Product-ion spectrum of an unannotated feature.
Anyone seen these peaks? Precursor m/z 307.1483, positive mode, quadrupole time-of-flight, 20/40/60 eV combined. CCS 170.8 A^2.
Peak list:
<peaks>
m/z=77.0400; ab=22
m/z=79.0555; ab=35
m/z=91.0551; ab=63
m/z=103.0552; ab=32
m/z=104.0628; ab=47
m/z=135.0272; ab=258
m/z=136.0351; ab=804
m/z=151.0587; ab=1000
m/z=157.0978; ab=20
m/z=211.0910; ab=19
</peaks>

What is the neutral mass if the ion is [M+H]+? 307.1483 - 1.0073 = 306.1410 Da.
formula_candidates=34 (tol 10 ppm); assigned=C16H22N2O2S; error=+2.7 ppm; rdbe=7
Fragment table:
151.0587 C9H11S+, loss of C7H12N2O2
136.0351 C8H8S+, loss of C8H15N2O2
135.0272 C8H7S+, loss of C8H16N2O2
104.0628 C8H8+, loss of C8H15N2O2S
91.0551 C7H7+, loss of C9H16N2O2S; benzyl/tropylium
Substructures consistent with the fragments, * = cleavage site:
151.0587 *C(C)c1ccccc1SC
104.0628 *c1ccccc1C(*)C
Formula C16H22N2O2S - structure CSc1ccccc1C(C)NC(=O)NC1C=CC(CO)C1.
